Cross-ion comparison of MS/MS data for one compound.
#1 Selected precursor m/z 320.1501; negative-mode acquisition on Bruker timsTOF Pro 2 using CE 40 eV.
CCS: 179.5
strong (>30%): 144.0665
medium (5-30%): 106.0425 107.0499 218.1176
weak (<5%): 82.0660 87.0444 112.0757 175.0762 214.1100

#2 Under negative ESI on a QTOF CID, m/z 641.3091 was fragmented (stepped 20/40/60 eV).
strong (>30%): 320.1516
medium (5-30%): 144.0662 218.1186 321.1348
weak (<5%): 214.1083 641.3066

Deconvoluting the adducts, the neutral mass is 321.1574 from 320.1501 as [M-H]-, 321.1582 from 641.3091 as [2M-H]-.
1. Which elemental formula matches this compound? C17H23NO5
2. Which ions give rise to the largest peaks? from the [2M-H]- precursor, 320.1516 C17H22NO5-, 218.1186 C13H16NO2-, 144.0662 C6H10NO3-
3. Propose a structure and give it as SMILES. CC(C)(Cc1ccc(O)cc1)C(=O)N1CCOC(C)(C(=O)O)C1
